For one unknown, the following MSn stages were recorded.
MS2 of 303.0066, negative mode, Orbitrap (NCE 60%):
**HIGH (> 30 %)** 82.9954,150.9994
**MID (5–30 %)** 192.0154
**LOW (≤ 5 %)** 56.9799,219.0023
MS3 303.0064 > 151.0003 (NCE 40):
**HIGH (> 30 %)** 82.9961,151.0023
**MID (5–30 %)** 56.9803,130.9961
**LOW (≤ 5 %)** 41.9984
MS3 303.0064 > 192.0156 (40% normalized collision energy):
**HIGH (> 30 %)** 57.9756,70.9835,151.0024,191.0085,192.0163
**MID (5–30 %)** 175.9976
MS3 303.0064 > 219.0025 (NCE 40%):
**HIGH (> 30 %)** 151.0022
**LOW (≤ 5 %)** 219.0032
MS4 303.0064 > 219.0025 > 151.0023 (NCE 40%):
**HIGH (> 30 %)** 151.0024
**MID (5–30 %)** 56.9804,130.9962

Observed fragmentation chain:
C14H8FN2OS2- -(C5H3OS)-> C9H5FN2S-
Adduct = [M-H]-
Formula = C14H9FN2OS2
Smiles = c1cc(F)ccc1-c1csc(NC(=O)c2cccs2)n1
